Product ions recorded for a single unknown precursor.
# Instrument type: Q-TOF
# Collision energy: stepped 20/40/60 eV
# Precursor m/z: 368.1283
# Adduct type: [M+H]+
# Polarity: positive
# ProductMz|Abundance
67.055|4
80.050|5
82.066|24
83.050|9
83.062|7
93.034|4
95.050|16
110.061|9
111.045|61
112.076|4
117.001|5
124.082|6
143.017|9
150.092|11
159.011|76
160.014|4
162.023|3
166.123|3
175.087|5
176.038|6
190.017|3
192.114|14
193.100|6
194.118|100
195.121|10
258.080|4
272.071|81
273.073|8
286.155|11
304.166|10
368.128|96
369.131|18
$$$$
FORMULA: C16H21N3O5S
GROUPS: sulfonamide, furan
SMILES: Cc1cc(S(=O)(=O)NCC2CCC(c3nc(C4CC4)no3)O2)c(C)o1
